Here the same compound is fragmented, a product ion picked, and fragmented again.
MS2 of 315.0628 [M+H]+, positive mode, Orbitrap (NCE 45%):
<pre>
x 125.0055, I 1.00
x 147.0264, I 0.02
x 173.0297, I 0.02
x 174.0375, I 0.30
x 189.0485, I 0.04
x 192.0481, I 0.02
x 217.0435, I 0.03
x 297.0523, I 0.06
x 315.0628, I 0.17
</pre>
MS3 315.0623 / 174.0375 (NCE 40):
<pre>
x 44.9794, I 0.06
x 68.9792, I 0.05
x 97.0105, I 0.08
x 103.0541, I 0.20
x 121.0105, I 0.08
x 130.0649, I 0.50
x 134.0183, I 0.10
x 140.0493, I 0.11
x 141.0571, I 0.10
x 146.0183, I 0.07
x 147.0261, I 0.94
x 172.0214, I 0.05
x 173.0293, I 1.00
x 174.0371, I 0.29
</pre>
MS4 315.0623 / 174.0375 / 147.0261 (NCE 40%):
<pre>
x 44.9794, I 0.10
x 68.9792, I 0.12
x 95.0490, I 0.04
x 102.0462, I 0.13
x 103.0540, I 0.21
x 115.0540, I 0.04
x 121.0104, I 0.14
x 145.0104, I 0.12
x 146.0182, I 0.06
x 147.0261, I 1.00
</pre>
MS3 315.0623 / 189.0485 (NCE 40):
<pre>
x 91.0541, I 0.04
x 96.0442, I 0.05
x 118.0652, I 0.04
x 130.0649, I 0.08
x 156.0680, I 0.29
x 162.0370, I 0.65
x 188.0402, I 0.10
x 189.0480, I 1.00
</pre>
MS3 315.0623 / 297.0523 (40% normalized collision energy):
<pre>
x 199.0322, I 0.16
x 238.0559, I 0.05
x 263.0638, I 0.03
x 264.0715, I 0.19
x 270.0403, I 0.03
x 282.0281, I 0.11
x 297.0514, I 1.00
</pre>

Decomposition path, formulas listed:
C16H15N2OS2+, minus C6H7NOS gives C10H8NS+, minus CHN gives C9H7S+
C16H15N2OS2+, minus C6H6OS gives C10H9N2S+
C16H15N2OS2+, minus H2O gives C16H13N2S2+
Formula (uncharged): C16H14N2OS2
Which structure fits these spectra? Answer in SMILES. Cc1ccc(C(=O)NCc2cncc(-c3cccs3)c2)s1
